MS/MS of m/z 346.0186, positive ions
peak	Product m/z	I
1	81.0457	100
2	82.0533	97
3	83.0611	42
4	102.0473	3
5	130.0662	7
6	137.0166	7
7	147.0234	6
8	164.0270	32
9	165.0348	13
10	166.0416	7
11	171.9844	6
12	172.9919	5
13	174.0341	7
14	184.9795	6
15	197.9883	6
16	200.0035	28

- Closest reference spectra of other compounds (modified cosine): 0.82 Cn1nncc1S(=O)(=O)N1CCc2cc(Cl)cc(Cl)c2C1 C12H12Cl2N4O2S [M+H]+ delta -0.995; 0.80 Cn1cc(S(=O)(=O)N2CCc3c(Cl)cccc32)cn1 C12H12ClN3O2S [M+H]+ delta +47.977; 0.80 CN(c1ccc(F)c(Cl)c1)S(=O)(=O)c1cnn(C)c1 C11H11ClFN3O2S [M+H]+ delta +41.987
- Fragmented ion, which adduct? [M+H]+
- Give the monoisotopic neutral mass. 345.0106
- Candidate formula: C13H13Cl2N3O2S
- Parent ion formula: C13H14Cl2N3O2S+
- Fragmentation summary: 200.0035 C9H8Cl2N+, 166.0416 C9H9ClN+, 83.0611 C4H7N2+, 82.0533 C4H6N2+, 81.0457 C4H5N2+
- Substructures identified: sulfonamide, benzene ring, imidazole, aryl chloride
- Tentative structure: Cn1cnc(S(=O)(=O)N2CCc3c(Cl)cc(Cl)cc3C2)c1
- MS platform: Bruker timsTOF Pro 2
- Which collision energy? 60 eV
- CCS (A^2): 173.0
